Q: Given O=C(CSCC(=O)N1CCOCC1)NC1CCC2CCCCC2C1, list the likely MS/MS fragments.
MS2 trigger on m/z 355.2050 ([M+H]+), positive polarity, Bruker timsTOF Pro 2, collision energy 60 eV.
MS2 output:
# MZ	INTENSITY
67.0547	31
79.0548	76
81.0705	296
86.0607	185
88.0762	75
93.0703	23
95.0860	256
100.0763	999
104.0170	105
174.0589	140
CCS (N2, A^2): 194.8
